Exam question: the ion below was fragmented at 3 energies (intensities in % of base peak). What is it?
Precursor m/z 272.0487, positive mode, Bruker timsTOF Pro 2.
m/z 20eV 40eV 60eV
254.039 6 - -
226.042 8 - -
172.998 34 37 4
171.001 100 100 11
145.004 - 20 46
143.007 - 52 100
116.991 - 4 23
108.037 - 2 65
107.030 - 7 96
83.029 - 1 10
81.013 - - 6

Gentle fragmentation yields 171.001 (C8H5ClFO+) as the main ion, while stronger fragmentation makes 143.007 (C7H5ClF+) the main ion.
{"adduct": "[M+H]+", "fragments": "171.001 C8H5ClFO+; 143.007 C7H5ClF+; 108.037 C7H5F+; 107.030 C7H4F+", "formula": "C12H11ClFNO3", "smiles": "c1c(C)c(F)cc(Cl)c1C(=O)NC1(C(=O)O)CC1", "name": "1-(2-chloro-4-fluoro-5-methylbenzamido)cyclopropane-1-carboxylic acid"}
